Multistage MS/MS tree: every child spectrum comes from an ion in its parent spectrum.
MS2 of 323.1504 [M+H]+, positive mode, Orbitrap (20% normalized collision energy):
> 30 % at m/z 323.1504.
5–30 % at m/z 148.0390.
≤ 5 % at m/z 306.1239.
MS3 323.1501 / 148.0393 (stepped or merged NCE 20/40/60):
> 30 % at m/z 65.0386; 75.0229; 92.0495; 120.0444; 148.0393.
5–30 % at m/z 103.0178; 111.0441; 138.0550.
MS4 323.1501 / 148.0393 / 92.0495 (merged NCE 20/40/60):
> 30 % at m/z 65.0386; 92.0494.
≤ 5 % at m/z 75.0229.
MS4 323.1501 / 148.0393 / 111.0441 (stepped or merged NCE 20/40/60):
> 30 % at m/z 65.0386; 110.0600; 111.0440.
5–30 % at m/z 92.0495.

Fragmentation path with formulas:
C18H19N4O2+, minus C10H13N3 gives C8H6NO2+, minus C2O2 gives C6H6N+
What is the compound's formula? C18H18N4O2
What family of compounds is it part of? Organoheterocyclic compounds / Benzimidazoles
Connectivity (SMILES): CCCn1c(NC(=O)c2cccc(C(N)=O)c2)nc2ccccc21
Can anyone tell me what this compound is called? Takinib
